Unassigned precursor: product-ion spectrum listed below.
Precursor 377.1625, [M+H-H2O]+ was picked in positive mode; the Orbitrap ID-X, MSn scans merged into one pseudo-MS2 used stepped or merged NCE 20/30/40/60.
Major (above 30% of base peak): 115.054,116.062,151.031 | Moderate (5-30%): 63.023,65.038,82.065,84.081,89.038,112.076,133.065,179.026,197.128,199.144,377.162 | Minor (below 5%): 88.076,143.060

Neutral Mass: 394.1659
Precursor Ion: C20H26ClN2O3+
Fragments: 199.144 C10H19N2O2+, 197.128 C10H17N2O2+, 179.026 C10H8ClO+, 151.031 C9H8Cl+, 116.062 C9H8+, 115.054 C9H7+, 112.076 C6H10NO+, 82.065 C5H8N+
Diagnostic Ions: 84.081 = tetrahydropyridinium (piperidine type)
Formula: C20H27ClN2O4
Rdbe: 8
Groups: amide; alcohol; benzene ring; piperidine; morpholine; aryl chloride
Smiles: Clc1cccc(C(O)(CC)C(=O)N2CCC(C(=O)N3CCOCC3)CC2)c1
